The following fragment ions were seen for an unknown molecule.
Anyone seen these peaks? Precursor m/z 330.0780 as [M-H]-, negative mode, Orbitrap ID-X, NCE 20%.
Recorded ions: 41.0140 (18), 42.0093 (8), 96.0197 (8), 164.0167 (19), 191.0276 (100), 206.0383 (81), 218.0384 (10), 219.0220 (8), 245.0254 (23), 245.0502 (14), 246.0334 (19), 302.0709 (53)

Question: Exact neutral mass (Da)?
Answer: 331.0851
Question: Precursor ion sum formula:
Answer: C13H12N7O2S-
Question: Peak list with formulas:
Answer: 246.0334 C11H8N3O2S-, 219.0220 C8H5N5OS-, 218.0384 C10H8N3OS-, 206.0383 C9H8N3OS-, 96.0197 C3H2N3O-, 41.0140 CHN2-
Question: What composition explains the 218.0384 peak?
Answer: C10H8N3OS-
Question: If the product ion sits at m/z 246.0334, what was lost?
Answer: C2H4N4
Question: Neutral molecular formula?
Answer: C13H13N7O2S
Question: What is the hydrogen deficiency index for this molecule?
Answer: 11
Question: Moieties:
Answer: amide, thiophene
Question: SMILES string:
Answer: c1(CNC(=O)c2c(-n3cnnn3)sc3c2CCC3)nc(C)no1
